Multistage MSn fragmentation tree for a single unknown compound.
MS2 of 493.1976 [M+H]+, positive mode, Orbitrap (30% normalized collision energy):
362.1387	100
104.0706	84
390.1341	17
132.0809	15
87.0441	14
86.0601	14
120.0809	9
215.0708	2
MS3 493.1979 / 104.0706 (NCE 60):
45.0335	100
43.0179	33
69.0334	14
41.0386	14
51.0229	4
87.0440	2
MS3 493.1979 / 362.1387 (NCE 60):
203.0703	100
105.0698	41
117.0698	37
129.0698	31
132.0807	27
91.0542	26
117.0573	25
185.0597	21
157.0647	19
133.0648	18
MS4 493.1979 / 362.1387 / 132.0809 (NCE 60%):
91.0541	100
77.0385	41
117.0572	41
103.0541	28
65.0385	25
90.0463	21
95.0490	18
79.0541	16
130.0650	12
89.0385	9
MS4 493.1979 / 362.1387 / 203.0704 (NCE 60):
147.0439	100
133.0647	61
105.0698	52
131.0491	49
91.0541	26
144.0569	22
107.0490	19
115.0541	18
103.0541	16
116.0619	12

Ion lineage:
C27H29N2O7+, minus C23H19NO5 gives C4H10NO2+
C27H29N2O7+, minus C5H9NO3 gives C22H20NO4+, minus C13H10O4 gives C9H10N+
C27H29N2O7+, minus C5H9NO3 gives C22H20NO4+, minus C10H9NO gives C12H11O3+
Empirical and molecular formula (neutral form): C27H28N2O7
Structure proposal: O=C(O)CCCNC(=O)C(Cc1ccccc1)NC(=O)COc1ccc2c3c(c(=O)oc2c1)CCC3
